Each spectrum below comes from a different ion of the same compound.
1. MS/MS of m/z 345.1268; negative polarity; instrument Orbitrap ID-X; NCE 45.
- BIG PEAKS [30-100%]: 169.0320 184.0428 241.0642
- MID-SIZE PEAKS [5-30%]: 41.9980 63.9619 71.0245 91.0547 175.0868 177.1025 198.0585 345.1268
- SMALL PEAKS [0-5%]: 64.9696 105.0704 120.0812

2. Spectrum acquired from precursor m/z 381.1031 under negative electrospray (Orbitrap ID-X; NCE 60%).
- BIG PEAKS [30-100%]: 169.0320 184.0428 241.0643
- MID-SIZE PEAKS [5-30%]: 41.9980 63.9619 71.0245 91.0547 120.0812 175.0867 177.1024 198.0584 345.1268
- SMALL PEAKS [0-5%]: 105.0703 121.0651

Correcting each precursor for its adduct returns 346.1341 from 345.1268 as [M-H]-, 346.1337 from 381.1031 as [M+Cl]-.
{"formula": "C18H22N2O3S", "fragments": "from the [M+Cl]- precursor, 184.0428 C8H10NO2S-, 177.1024 C10H13N2O-, 169.0320 C8H9O2S-, 71.0245 C2H3N2O-, 63.9619 O2S-", "smiles": "Cc1ccc(C)c(S(=O)(=O)NCC(=O)NCCc2ccccc2)c1"}
